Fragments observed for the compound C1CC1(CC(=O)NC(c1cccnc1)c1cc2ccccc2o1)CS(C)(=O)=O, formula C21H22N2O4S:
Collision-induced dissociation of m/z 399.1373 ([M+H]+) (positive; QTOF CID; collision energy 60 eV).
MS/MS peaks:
over 30% at m/z 180.082 [C13H10N+] / 208.077 [C14H10NO+].
5 to 30% at m/z 152.063 / 153.070 / 181.066 / 207.069.
up to 5% at m/z 178.066 [C13H8N+] / 179.073.
Collision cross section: 194.1
